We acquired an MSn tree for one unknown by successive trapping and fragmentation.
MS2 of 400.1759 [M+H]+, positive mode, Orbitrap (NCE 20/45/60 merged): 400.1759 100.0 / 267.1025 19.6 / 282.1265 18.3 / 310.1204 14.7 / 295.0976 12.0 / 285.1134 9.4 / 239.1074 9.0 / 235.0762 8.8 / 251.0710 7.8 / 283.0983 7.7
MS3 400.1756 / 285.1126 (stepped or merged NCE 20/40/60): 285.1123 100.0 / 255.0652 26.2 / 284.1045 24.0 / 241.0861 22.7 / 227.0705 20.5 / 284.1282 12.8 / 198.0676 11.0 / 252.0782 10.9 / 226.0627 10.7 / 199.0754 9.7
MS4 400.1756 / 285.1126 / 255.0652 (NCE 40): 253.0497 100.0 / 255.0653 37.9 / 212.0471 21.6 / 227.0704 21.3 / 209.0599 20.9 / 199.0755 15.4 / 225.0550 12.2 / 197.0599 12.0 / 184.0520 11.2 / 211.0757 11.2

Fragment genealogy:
C22H26NO6+, minus C5H9NO2 gives C17H17O4+, minus C2H6 gives C15H11O4+
1. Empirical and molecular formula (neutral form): C22H25NO6
2. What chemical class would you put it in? Tropones
3. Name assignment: colchicine
4. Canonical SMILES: COc1cc2c(c(OC)c1OC)-c1ccc(OC)c(=O)cc1C(NC(C)=O)CC2
